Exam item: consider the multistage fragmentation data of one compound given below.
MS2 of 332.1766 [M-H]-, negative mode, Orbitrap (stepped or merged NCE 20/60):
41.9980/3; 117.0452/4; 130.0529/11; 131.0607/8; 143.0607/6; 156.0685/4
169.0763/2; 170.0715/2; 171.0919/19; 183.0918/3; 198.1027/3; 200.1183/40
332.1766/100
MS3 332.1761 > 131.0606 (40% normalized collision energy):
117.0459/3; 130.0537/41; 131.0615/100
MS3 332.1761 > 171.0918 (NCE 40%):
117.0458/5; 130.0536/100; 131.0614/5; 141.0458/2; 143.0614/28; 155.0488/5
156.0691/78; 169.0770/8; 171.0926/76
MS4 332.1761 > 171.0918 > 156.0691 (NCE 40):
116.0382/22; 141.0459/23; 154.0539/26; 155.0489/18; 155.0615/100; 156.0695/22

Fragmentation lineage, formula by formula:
C21H22N3O- -(C13H15NO)-> C8H7N2-
C21H22N3O- -(C10H11NO)-> C11H11N2- -(CH3)-> C10H8N2-
formula	C21H23N3O
name	2-[1-(3,4-dimethylbenzoyl)piperidin-3-yl]-1H-1,3-benzodiazole
smiles	Cc1ccc(C(=O)N2CCCC(c3nc4ccccc4[nH]3)C2)cc1C
